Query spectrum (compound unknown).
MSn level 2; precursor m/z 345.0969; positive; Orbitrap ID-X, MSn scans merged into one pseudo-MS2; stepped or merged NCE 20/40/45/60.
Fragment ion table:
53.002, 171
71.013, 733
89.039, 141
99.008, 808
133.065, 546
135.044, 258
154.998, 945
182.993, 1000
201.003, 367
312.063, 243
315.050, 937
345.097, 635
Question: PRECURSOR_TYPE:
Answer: [M+H]+
Question: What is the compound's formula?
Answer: C18H16O7
Question: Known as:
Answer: Nevadensin
Question: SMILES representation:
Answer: COc1ccc(-c2cc(=O)c3c(O)c(OC)c(O)c(OC)c3o2)cc1
